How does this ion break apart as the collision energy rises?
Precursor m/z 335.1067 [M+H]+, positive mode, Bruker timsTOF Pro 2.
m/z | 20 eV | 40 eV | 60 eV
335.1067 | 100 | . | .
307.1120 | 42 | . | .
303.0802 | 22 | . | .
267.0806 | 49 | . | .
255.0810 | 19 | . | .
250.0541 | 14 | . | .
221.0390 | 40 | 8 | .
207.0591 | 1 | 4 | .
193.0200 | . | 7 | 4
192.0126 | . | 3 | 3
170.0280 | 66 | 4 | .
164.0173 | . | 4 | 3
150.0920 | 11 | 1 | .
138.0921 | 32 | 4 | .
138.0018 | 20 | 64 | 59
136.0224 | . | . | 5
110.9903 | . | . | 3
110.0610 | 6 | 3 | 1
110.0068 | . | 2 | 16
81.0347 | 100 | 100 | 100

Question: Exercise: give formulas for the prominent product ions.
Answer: 307.1120 C15H19N2O3S+; 303.0802 C15H15N2O3S+; 267.0806 C12H15N2O3S+; 255.0810 C11H15N2O3S+; 250.0541 C12H12NO3S+; 221.0390 C10H9N2O2S+; 170.0280 C7H8NO2S+; 150.0920 C9H12NO+
Question: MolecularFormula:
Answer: C16H18N2O4S
Question: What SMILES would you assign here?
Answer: COC(=O)c1ccsc1N1CCC(N(C)Cc2ccco2)C1=O
